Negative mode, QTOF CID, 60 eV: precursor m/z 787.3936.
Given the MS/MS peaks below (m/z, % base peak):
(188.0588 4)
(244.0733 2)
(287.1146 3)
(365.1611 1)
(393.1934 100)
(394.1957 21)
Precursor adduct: [2M-H]-
Identify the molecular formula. C22H26N4O3
Precursor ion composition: C44H51N8O6-
Calc. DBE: 12
Enter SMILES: c1ccccc1CC(CNC(=O)c1ccc2c(=O)n(CC)c(=O)[nH]c2c1)N(C)C
Record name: N-[2-(dimethylamino)-3-phenylpropyl]-3-ethyl-2,4-dioxo-1,2,3,4-tetrahydroquinazoline-7-carboxamide
